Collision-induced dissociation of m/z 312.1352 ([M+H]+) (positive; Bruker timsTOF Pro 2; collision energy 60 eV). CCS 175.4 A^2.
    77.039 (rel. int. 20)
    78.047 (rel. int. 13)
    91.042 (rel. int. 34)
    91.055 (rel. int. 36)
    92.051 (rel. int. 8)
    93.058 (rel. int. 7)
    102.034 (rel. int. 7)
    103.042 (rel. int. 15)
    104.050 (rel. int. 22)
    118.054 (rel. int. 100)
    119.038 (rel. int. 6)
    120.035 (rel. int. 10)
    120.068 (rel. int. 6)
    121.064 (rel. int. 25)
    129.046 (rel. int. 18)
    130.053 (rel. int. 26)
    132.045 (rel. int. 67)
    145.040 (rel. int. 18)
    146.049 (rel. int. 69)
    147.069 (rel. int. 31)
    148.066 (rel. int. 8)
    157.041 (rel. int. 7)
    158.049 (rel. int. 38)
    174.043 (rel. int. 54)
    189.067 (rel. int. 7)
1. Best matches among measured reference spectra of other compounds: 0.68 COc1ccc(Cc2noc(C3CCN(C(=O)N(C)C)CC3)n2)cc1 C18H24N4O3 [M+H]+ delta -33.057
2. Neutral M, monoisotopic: 311.1270
3. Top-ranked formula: C17H17N3O3
4. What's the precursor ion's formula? C17H18N3O3+
5. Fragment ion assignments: 174.043 C9H6N2O2+, 158.049 C9H6N2O+, 146.049 C8H6N2O+, 91.055 C7H7+, 91.042 C6H5N+
6. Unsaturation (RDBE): 11
7. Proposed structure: c1c(Cc2noc(-c3noc4c3CCCC4)n2)cccc1OC
